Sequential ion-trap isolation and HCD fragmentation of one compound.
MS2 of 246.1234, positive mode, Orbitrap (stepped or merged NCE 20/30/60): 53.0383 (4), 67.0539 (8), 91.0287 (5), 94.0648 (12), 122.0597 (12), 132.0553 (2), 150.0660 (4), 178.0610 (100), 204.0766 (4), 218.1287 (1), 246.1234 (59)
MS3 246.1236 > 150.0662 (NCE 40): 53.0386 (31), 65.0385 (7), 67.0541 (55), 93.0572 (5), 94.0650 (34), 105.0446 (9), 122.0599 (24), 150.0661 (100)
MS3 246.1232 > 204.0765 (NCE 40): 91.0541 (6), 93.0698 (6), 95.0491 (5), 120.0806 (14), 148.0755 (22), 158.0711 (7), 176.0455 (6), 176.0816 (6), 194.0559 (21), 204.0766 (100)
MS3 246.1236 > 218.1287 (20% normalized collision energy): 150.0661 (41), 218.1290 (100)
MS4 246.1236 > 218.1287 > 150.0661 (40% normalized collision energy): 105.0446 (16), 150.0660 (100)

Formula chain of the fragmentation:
C13H16N3O2+ -(C6H8O)-> C7H8N3O+
C13H16N3O2+ -(C3H6)-> C10H10N3O2+
C13H16N3O2+ -(CO)-> C12H16N3O+ -(C5H8)-> C7H8N3O+
Adduct	[M+H]+
Formula	C13H15N3O2
Smiles	C1(n2ncc3c(C(=O)O)cc(C)nc32)CCCC1
